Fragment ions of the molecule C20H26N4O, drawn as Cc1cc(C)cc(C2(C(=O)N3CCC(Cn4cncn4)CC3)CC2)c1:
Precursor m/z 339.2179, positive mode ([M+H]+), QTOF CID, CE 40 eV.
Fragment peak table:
91.055 (3)[C7H7+]  105.071 (16)[C8H9+]  115.055 (3)[C9H7+]  117.071 (8)[C9H9+]  129.070 (5)[C10H9+]  130.078 (22)[C10H10+]  143.086 (5)[C11H11+]  145.102 (100)[C11H13+]
